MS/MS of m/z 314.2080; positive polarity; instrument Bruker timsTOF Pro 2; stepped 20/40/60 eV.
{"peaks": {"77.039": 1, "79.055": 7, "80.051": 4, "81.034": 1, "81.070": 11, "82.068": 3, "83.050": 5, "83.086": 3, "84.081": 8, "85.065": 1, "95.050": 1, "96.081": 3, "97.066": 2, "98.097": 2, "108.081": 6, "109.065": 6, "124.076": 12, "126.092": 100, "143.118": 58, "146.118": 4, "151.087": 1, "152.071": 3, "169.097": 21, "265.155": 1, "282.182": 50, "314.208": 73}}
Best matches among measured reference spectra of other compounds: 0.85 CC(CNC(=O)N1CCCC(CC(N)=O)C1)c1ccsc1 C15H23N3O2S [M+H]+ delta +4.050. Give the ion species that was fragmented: [M+H]+. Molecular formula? C15H27N3O4. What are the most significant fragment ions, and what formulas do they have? 282.182 C14H24N3O3+, 143.118 C7H15N2O+, 126.092 C7H12NO+. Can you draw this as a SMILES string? COCC(NC(=O)N1CCCC(CC(N)=O)C1)C1CCCO1.
